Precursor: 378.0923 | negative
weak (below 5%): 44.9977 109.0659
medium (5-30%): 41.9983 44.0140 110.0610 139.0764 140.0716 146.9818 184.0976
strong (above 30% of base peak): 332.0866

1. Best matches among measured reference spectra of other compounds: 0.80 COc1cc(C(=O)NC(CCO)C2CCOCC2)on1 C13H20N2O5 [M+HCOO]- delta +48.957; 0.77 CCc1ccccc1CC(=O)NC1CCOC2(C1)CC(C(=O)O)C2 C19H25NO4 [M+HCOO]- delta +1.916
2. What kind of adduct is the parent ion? [M+HCOO]-
3. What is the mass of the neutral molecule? 333.0943
4. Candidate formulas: C15H18ClF2NO3 (-0.7 ppm), C11H11N9O4 (+2.1 ppm), C8H18ClF2N7OS (-2.8 ppm), C10H16ClN7O4 (-3.4 ppm), C12H19ClF3NO4 (-4.1 ppm); 37 CHNOPSFCl formulas within 5 ppm
5. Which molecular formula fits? C15H18ClF2NO3
6. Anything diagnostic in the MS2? 41.9983 = cyanate
7. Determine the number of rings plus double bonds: 6
8. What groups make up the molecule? amide, alcohol, benzene ring, aryl fluoride, aryl chloride
9. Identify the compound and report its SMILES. O=C(NC(CCO)C1CCOCC1)c1cc(F)c(F)cc1Cl
10. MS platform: Orbitrap ID-X, MSn scans merged into one pseudo-MS2
11. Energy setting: NCE 15/20/40/60 merged
